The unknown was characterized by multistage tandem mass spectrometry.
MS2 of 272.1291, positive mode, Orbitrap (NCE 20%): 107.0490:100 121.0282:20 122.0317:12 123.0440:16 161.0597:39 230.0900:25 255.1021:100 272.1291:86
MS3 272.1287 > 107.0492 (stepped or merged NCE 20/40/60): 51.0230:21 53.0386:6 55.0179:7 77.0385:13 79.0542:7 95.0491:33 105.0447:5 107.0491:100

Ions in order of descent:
C16H18NO3+ -(C9H11NO2)-> C7H7O+
Question: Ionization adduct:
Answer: [M+H]+
Question: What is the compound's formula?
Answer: C16H17NO3
Question: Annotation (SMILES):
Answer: c1cc(O)ccc1CC1NCCc2cc(O)c(O)cc21
Question: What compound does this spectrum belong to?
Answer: Norcoclaurine
Question: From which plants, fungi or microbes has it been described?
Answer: Gnetum parvifolium, Nelumbo nucifera, among others
